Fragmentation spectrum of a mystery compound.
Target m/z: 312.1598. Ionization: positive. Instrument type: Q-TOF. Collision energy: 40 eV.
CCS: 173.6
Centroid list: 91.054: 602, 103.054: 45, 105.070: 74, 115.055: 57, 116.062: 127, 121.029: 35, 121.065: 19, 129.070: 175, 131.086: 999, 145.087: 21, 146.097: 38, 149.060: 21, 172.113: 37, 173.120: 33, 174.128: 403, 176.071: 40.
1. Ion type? [M+H]+
2. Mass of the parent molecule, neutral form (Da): 311.1521
3. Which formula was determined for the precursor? C19H22NO3+
4. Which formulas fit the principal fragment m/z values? 174.128 C12H16N+; 131.086 C10H11+; 129.070 C10H9+; 116.062 C9H8+; 115.055 C9H7+; 105.070 C8H9+; 103.054 C8H7+; 91.054 C7H7+
5. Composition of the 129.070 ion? C10H9+
6. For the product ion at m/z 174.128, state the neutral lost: C7H6O3
7. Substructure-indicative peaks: 91.054 = benzyl/tropylium
8. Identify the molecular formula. C19H21NO3
9. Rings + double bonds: 10
10. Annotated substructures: carboxylic acid; tertiary amine; benzene ring; pyrrolidine
11. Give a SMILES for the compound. c1ccc(OCCN2CCC(c3ccccc3)C2)c(C(=O)O)c1
